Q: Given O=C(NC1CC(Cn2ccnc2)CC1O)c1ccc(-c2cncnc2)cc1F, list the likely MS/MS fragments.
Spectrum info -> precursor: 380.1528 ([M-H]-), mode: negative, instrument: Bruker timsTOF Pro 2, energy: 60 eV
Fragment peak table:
153.045 (999, C10H5N2-), 103.030 (418), 171.055 (160, C10H7N2O-), 173.051 (75, C10H6FN2-), 67.031 (42), 127.030 (24)
CCS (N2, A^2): 208.6
